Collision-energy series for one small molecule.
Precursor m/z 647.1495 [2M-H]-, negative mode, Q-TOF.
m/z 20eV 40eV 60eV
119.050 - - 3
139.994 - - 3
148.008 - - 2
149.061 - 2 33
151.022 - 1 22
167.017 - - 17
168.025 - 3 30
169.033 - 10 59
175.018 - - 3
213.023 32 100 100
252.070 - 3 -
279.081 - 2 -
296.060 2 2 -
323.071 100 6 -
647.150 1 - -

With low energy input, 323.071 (C14H15N2O5S-) is the prominent product ion; with high energy input, 213.023 (C9H9O4S-) is.
Question: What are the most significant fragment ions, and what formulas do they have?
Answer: 323.071 C14H15N2O5S-, 213.023 C9H9O4S-, 169.033 C8H9O2S-, 167.017 C8H7O2S-, 151.022 C8H7OS-, 149.061 C9H9O2-
Question: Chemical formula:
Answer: C14H16N2O5S
Question: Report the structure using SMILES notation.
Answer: CCc1ccc(S(=O)(=O)Nc2cnoc2CC)cc1C(=O)O
